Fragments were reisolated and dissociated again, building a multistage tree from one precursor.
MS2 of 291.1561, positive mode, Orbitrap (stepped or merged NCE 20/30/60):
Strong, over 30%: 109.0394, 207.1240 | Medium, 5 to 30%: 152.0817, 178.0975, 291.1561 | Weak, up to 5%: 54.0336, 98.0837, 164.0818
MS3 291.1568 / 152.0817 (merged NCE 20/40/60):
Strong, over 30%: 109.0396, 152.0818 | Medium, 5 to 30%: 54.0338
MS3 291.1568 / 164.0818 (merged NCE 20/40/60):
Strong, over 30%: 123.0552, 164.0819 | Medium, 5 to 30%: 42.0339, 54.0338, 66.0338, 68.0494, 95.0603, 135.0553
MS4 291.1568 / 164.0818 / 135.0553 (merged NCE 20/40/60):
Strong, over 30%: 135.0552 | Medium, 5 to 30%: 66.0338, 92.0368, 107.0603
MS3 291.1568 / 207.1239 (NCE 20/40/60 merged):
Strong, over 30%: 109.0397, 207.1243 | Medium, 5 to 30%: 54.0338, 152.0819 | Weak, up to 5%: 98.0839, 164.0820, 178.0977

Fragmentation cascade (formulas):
C13H19N6O2+, minus C6H9N3O gives C7H10N3O+
C13H19N6O2+, minus C5H9N3O gives C8H10N3O+, minus CH3N gives C7H7N2O+
C13H19N6O2+, minus C3H4N2O gives C10H15N4O+
Adduct	[M+H]+
Formula	C13H18N6O2
Smiles	Cc1nc(CN2CCN(C(=O)c3ccnn3C)CC2)no1
